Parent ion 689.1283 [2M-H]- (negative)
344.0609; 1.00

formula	C14H16FNO6S
precursor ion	C28H31F2N2O12S2-
instrument	Bruker timsTOF Pro 2
collision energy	20 eV
ccs	241.1
